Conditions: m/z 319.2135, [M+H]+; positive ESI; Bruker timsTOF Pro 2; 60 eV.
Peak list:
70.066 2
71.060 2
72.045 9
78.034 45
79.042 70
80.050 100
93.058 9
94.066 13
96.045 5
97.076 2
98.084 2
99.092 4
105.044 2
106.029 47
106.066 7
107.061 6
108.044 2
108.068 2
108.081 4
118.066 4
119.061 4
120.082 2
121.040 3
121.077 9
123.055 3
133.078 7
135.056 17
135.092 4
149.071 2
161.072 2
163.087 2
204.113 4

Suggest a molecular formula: C17H26N4O2. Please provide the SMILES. CCN(C(=O)N1CCCN(C(=O)c2ccncc2)CC1)C(C)C.
